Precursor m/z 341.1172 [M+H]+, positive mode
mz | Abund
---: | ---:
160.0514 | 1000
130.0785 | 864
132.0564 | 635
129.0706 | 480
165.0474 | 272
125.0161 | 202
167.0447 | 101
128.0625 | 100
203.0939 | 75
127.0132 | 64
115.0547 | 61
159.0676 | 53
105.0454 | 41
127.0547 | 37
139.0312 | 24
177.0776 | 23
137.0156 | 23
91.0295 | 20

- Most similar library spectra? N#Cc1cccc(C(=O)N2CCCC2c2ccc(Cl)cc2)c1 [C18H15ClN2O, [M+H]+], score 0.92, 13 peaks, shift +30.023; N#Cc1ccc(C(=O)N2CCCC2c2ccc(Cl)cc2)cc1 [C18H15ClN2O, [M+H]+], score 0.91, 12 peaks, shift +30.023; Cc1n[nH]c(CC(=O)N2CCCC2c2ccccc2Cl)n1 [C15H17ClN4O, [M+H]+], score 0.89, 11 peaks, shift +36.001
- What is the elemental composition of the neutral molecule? C18H17ClN4O
- Neutral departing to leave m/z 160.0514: C10H12ClN
- Elucidated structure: Cc1nc2nccc(C(=O)NC3CC(c4ccc(Cl)cc4)C3)c2[nH]1
- MS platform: Bruker timsTOF Pro 2
- Which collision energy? 40 eV
- CCS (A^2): 193.4
